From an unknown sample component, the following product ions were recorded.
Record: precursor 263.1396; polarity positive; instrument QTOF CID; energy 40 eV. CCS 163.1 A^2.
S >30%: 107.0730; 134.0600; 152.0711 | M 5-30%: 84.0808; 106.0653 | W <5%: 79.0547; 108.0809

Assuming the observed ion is [M+H]+, M is 263.1396 - 1.0073 = 262.1323 Da.
Candidates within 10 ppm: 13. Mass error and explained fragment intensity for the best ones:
C7H18N8OS -0.4 ppm, 80%
C14H18N2O3 +2.2 ppm, 100%
C9H19ClN6O +5.5 ppm, 74%
C8H19N6O2P +6.2 ppm, 80%
C7H15FN8O2 +8.1 ppm, 100%
Equal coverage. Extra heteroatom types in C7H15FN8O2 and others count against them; C14H18N2O3 stands (+2.2 ppm, RDBE 7).
Interpreting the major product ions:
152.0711 C8H10NO2+, loss of C6H9NO
134.0600 C8H8NO+, loss of C6H11NO2
108.0809 C7H10N+, loss of C7H9NO3
107.0730 C7H9N+, loss of C7H10NO3
106.0653 C7H8N+, loss of C7H11NO3
84.0808 C5H10N+, loss of C9H9NO3; tetrahydropyridinium (piperidine type)
Give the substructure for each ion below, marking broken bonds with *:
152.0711 *CC(=O)N1CCCCC1C(*)=O
134.0600 *C(=O)Cc1ccc(C)nc1
108.0809 *Cc1ccc(C)nc1
107.0730 *Cc1ccc(C)nc1
Compound: Cc1ccc(CC(=O)N2CCCCC2C(=O)O)cn1; Formula: C14H18N2O3
